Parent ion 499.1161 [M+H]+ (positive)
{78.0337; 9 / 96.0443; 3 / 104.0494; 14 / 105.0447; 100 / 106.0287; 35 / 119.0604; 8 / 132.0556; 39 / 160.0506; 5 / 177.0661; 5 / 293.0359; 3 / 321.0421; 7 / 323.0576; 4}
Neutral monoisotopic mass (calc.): 498.1086. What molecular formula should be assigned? C23H17F3N6O2S. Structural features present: amide, imide, urea, thioether, benzene ring, pyridine, trifluoromethyl. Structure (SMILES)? O=C(CSc1nnc(-c2ccncc2)n1-c1cccc(C(F)(F)F)c1)NC(=O)Nc1ccccc1. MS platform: Orbitrap ID-X. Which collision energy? 60% (normalized).
